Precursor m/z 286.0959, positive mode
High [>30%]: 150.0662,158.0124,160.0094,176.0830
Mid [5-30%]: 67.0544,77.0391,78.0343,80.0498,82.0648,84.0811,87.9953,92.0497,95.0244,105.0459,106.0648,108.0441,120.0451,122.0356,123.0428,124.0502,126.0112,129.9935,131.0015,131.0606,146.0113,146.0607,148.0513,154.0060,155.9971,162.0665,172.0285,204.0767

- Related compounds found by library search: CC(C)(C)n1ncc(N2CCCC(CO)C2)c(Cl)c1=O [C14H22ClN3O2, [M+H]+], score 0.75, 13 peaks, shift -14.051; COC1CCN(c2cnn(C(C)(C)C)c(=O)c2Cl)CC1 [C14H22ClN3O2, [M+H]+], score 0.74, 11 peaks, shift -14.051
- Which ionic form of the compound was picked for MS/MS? [M+H]+
- Monoisotopic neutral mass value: 285.0880
- Formula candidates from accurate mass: C12H16ClN3O3 (+2.1 ppm), C8H17F2N5S2 (-2.5 ppm), C10H13ClFN7 (-6.6 ppm), C9H20ClN3O3S (-9.7 ppm); 30 CHNOPSFCl formulas within 10 ppm
- Molecular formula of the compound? C12H16ClN3O3
- Can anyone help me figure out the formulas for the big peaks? 162.0665 C8H8N3O+, 158.0124 C5H5ClN3O+, 150.0662 C7H8N3O+, 146.0113 C4H5ClN3O+, 131.0015 C4H4ClN2O+, 129.9935 C4H3ClN2O+, 120.0451 C7H6NO+, 95.0244 C4H3N2O+
- Deduced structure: CCOC(=O)C1CCCN(c2cn[nH]c(=O)c2Cl)C1
- Instrument: Bruker timsTOF Pro 2
- Energy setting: 60 eV
- CCS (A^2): 159.6
